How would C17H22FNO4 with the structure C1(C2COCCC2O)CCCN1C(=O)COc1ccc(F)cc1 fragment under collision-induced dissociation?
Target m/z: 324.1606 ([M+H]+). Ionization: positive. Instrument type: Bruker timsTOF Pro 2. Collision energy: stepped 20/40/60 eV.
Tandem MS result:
Big peaks (30-100%):
125.0405; 306.1506; 324.1616
Mid-size peaks (5-30%):
95.0301; 97.0456; 108.0815; 194.0982; 195.1262; 222.0932; 276.1393
Small peaks (0-5%):
77.0396; 83.0738; 112.0767; 122.0970; 124.1129; 136.1125; 152.1079; 154.1235; 213.1366; 278.1558
CCS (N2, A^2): 175.0
